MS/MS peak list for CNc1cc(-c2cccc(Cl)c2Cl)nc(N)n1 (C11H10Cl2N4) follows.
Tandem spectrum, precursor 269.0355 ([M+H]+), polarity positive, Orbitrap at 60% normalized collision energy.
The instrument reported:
54.0338:8 56.0495:60 57.0447:22 81.0447:100 82.0399:31 171.9716:57 185.9872:11 195.9716:10 209.9873:32 227.0138:55 252.0090:37 269.0356:31
